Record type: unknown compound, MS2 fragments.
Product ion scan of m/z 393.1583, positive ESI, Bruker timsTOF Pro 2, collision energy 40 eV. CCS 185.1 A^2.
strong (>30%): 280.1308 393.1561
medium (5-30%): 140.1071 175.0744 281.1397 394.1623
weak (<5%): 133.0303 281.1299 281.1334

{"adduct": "[M+Na]+", "fragments": "280.1308 C16H19NNaO2+", "formula": "C21H23FN2O3", "smiles": "CC1(C)COc2c(C(=O)N3CCC(Oc4ncccc4F)CC3)cccc21"}
